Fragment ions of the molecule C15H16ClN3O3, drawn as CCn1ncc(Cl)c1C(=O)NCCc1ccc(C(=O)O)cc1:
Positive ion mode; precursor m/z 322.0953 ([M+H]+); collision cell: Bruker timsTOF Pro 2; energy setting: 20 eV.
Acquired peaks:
131.0501 (100, C9H7O+), 304.0860 (86, C15H15ClN3O2+), 322.0957 (43, C15H17ClN3O3+), 157.0171 (30, C6H6ClN2O+), 276.0538 (23, C13H11ClN3O2+), 294.0640 (6, C13H13ClN3O3+), 149.0601 (6, C9H9O2+), 128.9856 (4, C4H2ClN2O+), 119.0500 (4, C8H7O+), 148.0766 (3, C9H10NO+)
CCS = 169.4
